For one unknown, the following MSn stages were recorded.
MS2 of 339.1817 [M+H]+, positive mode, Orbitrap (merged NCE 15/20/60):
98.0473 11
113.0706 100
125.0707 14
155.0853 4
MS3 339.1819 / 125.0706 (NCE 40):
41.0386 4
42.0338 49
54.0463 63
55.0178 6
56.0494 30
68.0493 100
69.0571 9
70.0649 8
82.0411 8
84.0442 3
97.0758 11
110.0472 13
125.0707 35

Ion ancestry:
C19H23N4O2+, minus C13H14N2O gives C6H9N2O+
{"formula": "C19H22N4O2", "smiles": "c1ccc(C(C)NC(=O)NCc2cn(C)nc2OC)c2ccccc12"}
